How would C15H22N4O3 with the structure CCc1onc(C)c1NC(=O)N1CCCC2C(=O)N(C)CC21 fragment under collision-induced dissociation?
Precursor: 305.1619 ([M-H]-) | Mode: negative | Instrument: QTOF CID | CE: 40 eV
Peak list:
# abundant [above 30% of base peak]
153.104 151.088
# less abundant [5-30%]
152.059 96.046 124.077
# low abundance [below 5%]
109.042 124.064 112.040
CCS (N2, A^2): 176.0
